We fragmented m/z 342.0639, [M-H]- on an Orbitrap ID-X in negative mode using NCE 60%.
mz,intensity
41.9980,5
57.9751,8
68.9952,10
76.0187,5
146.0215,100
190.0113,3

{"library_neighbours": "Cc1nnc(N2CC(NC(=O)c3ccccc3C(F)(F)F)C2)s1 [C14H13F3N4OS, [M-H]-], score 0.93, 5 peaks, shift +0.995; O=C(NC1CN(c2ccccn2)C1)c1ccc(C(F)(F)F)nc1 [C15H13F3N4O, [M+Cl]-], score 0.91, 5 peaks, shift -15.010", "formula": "C13H12F3N5OS", "fragments": "76.0187 C5H2N-; 68.9952 CF3-; 41.9980 CNO-", "diagnostic_ions": "41.9980 = cyanate", "smiles": "Cc1nnc(N2CC(NC(=O)c3ccc(C(F)(F)F)nc3)C2)s1", "name": "N-[1-(5-Methyl-1,3,4-thiadiazol-2-yl)azetidin-3-yl]-6-(trifluoromethyl)pyridine-3-carboxamide"}
